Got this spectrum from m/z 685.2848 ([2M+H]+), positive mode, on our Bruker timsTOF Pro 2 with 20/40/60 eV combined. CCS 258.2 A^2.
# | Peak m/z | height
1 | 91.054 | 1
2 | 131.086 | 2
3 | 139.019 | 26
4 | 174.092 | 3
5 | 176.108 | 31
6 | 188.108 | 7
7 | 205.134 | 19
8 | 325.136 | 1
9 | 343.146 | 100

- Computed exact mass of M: 342.1380
- Give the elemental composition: C19H19FN2O3
- Determine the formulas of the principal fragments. 343.146 C19H20FN2O3+, 205.134 C12H17N2O+, 139.019 C7H4FO2+
- Assigned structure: CN1C(=O)CC(CNC(=O)c2ccc(O)cc2F)C1c1ccccc1
